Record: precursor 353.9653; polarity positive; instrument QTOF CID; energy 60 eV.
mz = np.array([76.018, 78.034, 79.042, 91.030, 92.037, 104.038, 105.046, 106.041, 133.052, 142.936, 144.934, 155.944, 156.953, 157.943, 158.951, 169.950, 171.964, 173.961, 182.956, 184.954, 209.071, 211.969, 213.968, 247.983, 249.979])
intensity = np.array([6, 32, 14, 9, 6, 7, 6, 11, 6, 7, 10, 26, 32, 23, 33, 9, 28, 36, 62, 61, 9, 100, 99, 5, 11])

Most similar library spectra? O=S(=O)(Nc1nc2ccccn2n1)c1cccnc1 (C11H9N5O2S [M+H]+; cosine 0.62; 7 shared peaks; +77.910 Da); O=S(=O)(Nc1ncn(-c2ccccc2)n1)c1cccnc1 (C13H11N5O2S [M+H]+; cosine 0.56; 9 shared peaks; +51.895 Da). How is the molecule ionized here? [M+H]+. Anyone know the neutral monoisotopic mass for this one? 352.9582. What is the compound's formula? C11H8BrN5O2S. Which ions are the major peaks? 133.052 C6H5N4+, 79.042 C5H5N+, 78.034 C5H4N+. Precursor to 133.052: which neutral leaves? C5H4BrNO2S. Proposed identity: N-{6-bromo-[1,2,4]triazolo[1,5-a]pyridin-2-yl}pyridine-3-sulfonamide. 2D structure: c1cc(Br)cn2nc(NS(=O)(=O)c3cccnc3)nc12.
